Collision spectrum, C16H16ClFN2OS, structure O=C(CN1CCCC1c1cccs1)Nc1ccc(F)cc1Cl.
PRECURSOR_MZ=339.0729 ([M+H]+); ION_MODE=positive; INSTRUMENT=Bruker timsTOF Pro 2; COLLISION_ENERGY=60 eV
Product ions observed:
77.0386 = 0.12 <C6H5+> / 91.0544 = 0.13 / 97.0108 = 1.00 <C5H5S+> / 103.0545 = 0.25 / 104.0618 = 0.13 / 122.0186 = 0.07 / 135.0267 = 0.10 <C8H7S+> / 137.0424 = 0.23 <C8H9S+>
Collision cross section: 175.7
